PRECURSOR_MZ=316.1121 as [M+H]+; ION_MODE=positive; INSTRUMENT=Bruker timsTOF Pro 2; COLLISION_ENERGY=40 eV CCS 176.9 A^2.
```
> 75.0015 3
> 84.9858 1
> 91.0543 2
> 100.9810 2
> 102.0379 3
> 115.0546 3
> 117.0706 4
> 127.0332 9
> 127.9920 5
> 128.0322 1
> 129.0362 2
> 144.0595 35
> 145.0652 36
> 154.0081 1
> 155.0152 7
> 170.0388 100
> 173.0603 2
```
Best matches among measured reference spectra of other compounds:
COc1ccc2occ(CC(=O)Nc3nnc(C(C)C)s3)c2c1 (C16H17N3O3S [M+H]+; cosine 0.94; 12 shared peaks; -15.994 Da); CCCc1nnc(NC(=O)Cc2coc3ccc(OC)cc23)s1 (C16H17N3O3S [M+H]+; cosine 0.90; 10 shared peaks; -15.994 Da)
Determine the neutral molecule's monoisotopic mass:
315.1041
Molecular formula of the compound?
C16H17N3O2S
Fragment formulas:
170.0388 C6H8N3OS+, 145.0652 C10H9O+, 144.0595 C5H10N3S+, 127.9920 C3H2N3OS+, 127.0332 C5H7N2S+
State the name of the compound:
2-(5-methyl-1-benzofuran-3-yl)-N-[5-(propan-2-yl)-1,3,4-thiadiazol-2-yl]acetamide
Assigned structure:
n1nc(NC(=O)Cc2coc3ccc(C)cc23)sc1C(C)C
